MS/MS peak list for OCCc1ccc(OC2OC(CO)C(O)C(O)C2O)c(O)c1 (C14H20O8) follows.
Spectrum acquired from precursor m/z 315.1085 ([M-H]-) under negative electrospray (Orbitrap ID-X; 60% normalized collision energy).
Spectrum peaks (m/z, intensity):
Intense [>30%] | 123.0450
Moderate [5-30%] | 153.0557
Faint [<5%] | 59.0135,122.0373
